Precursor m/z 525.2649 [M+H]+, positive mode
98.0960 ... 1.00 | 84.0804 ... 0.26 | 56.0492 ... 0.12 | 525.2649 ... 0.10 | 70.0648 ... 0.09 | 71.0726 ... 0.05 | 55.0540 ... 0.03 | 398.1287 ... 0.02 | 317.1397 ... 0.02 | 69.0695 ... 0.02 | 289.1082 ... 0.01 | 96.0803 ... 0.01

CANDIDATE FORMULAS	C27H36N6O3S (+1.3 ppm), C15H37FN8O11 (+2.0 ppm), C23H44N2O7S2 (-2.6 ppm), C25H39F3O8 (-4.0 ppm); 142 CHNOPSFCl formulas within 5 ppm
FORMULA	C27H36N6O3S
CLASS	Benzenoids > Benzene and substituted derivatives > Benzenesulfonamides
SMILES	Cc1cnc(Nc2ccc(OCCN3CCCC3)cc2)nc1Nc1cccc(S(=O)(=O)NC(C)(C)C)c1
NAME	Fedratinib
INSTRUMENT	Orbitrap ID-X
COLLISION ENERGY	merged NCE 20/45/60
